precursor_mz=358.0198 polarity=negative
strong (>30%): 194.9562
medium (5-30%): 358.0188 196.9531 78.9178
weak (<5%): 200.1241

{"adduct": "[M-H]-", "formula": "C16H14BrN3O2", "diagnostic_ions": "78.9178 = bromide", "smiles": "c1nc2[nH]cc(C(=O)NCc3cccc(CO)c3)c2cc1Br", "instrument": "Bruker timsTOF Pro 2", "collision_energy": "40 eV", "ccs": "198.3"}
